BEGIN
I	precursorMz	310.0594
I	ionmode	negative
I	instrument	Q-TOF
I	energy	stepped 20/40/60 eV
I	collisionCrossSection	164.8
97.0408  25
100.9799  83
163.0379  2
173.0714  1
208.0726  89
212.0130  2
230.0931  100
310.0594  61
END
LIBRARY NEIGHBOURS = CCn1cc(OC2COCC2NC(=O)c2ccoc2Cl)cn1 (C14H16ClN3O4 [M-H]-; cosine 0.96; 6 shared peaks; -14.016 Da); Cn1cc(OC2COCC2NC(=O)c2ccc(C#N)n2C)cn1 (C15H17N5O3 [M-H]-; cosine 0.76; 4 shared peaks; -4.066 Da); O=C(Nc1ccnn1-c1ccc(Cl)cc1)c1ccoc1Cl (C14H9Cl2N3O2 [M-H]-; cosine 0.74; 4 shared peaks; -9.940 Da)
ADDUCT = [M-H]-
CANDIDATE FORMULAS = C11H16ClF2N3OS (-1.3 ppm), C13H14ClN3O4 (-2.0 ppm), C19H9N3O2 (-9.0 ppm); 60 CHNOPSFCl formulas within 10 ppm
FORMULA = C13H14ClN3O4
FRAGMENTS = 230.0931 C12H12N3O2-, 208.0726 C9H10N3O3-, 100.9799 C4H2ClO-, 97.0408 C4H5N2O-
SMILES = Cn1cc(OC2COCC2NC(=O)c2ccoc2Cl)cn1
